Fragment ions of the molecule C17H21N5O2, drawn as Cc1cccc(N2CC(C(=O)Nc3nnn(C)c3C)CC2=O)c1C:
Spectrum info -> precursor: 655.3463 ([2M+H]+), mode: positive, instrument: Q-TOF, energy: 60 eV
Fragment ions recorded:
M/Z rel_int
195.089 100
134.097 71
167.094 15
207.088 15
216.103 13
125.072 12
167.082 12
188.108 11
